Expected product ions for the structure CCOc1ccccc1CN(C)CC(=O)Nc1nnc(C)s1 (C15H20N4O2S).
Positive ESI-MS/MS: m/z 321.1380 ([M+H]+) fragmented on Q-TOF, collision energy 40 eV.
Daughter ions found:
strong (>30%): 91.055 135.081
medium (5-30%): 107.050 107.086 117.071
weak (<5%): 77.039 105.071 115.055
CCS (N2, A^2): 175.0
